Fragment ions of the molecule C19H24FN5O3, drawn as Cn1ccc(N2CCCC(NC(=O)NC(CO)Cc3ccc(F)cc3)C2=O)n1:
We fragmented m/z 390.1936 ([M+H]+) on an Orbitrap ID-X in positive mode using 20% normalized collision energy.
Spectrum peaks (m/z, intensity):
big peaks [30-100%]: [195.1241]
mid-size peaks [5-30%]: [177.1136 / 221.1035]
small peaks [0-5%]: [150.1025 / 170.0976 / 390.1931]
